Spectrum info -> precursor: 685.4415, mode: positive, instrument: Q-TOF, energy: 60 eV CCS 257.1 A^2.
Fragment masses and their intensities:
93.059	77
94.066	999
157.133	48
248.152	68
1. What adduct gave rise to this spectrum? [2M+H]+
2. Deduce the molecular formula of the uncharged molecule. C18H26N6O
3. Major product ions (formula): 248.152 C12H18N5O+; 94.066 C6H8N+; 93.059 C6H7N+
4. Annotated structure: CNC(=O)c1nc(C)c(C)c(N2CCC(NCc3ccn(C)c3)C2)n1
